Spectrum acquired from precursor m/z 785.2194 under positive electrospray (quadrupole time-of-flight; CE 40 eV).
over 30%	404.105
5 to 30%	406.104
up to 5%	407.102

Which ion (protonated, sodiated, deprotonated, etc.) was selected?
[2M+Na]+
Assigned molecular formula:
C20H19N3O3S
